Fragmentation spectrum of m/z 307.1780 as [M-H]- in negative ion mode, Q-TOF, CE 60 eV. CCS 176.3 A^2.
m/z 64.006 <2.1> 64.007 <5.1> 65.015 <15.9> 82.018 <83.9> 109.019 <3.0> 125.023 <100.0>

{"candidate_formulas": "C15H24N4O3 (+1.4 ppm), C15H32O2S2 (+2.9 ppm), C10H25ClN8O (+4.2 ppm), C9H25N8O2P (+4.8 ppm); 14 CHNOPSFCl formulas within 10 ppm", "formula": "C15H24N4O3", "smiles": "c1c(C(=O)NCCC(=O)NC2CCCCC2)n[nH]c1OCC"}
